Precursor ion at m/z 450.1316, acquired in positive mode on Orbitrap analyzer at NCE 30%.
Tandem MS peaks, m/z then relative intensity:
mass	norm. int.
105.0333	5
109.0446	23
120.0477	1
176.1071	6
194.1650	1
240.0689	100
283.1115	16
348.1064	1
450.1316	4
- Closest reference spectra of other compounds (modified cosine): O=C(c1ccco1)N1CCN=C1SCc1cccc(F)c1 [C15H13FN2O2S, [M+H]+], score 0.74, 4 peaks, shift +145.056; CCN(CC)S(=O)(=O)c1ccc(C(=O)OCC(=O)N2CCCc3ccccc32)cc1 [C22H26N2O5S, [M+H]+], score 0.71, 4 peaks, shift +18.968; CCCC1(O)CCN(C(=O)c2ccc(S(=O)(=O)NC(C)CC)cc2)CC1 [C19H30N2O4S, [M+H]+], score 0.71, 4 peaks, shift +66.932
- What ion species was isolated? [M+H]+
- Provide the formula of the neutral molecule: C21H24FN3O3S2
- Formula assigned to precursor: C21H25FN3O3S2+
- Which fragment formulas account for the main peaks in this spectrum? 240.0689 C11H14NO3S+, 109.0446 C7H6F+, 105.0333 C7H5O+
- Compound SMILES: c1(S(=O)(=O)N(CC)CC)ccc(C(=O)N2CCN=C2SCc2cccc(F)c2)cc1
